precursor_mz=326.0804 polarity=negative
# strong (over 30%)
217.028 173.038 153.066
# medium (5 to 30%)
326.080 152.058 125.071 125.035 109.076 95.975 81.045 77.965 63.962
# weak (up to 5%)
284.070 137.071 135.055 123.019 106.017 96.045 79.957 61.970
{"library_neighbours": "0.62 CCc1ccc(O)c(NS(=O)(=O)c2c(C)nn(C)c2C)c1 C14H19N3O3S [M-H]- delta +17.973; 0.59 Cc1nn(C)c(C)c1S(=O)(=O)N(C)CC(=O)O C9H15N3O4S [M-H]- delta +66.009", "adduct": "[M-H]-", "neutral_mass": "327.0889", "formula": "C13H17N3O5S", "precursor_ion": "C13H16N3O5S-", "smiles": "CCN1C=C(C(=O)OCc2c(C)noc2C)C(C)=NS1(=O)=O", "name": "(3,5-DIMETHYL-4-ISOXAZOLYL)METHYL 2-ETHYL-5-METHYL-2H-1,2,6-THIADIAZINE-4-CARBOXYLATE 1,1-DIOXIDE", "instrument": "Orbitrap ID-X", "collision_energy": "NCE 30"}
